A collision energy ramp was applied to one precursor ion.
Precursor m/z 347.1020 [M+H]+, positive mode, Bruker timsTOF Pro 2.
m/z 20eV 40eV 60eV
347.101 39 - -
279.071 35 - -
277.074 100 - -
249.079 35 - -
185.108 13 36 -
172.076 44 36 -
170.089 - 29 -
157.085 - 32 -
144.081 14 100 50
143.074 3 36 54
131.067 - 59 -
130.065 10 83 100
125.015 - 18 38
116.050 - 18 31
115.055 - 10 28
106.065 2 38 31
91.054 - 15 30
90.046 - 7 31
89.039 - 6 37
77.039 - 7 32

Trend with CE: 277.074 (C14H14ClN2O2+) dominant early, 130.065 (C9H8N+) dominant late.
Fragments	277.074 C14H14ClN2O2+; 249.079 C13H14ClN2O+; 185.108 C12H13N2+; 144.081 C10H10N+; 143.074 C10H9N+; 130.065 C9H8N+; 116.050 C8H6N+; 106.065 C7H8N+
Formula	C15H15ClN6O2
Smiles	Cc1noc(Cl)c1CCC(=O)Nc1cccc(Cc2nn[nH]n2)c1
